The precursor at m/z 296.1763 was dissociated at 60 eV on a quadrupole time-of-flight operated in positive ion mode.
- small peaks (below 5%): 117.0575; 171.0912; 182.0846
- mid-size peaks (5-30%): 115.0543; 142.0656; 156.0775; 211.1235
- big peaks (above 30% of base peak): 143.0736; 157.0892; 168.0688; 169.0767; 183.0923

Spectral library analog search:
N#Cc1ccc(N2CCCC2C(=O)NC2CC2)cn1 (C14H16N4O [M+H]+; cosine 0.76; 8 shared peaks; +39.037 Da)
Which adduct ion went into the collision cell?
[M+H]+
Molecular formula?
C18H21N3O
What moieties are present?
amide, benzene ring, pyridine, pyrrolidine
SMILES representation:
Cc1ccc2nccc(N3CCCC3C(=O)NC3CC3)c2c1
